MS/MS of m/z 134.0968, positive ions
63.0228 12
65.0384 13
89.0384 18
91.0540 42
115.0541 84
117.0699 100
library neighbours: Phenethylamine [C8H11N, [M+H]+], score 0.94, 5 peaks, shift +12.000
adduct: [M+H]+
candidate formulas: C9H11N (+2.8 ppm)
formula: C9H11N
precursor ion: C9H12N+
fragments: 117.0699 C9H9+; 91.0540 C7H7+; 89.0384 C7H5+
rdbe: 5
class: Organic nitrogen compounds > Organonitrogen compounds > Amines
smiles: NC1CC1c1ccccc1
instrument: Orbitrap ID-X, MSn scans merged into one pseudo-MS2
collision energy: stepped or merged NCE 15/20/40/60
